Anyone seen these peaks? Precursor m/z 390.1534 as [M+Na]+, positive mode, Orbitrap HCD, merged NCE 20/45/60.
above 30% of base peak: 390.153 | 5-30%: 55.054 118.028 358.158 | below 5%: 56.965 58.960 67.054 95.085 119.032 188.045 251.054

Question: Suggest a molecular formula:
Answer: C19H21N5O3
Question: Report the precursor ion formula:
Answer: C19H21N5NaO3+
Question: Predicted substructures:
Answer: amide; furan; imidazole; pyrimidine
Question: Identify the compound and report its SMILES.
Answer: o1cccc1-c1cc(C(=O)N2CCCCCC2C)nc2c(C(N)=O)ncn12
